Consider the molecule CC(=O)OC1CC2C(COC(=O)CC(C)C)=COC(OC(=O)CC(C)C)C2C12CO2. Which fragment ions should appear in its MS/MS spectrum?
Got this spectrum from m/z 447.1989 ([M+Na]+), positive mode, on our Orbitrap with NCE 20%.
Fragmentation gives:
> 30 %: [261.073 / 447.199]
5–30 %: [133.065 / 161.060 / 285.110 / 345.131]
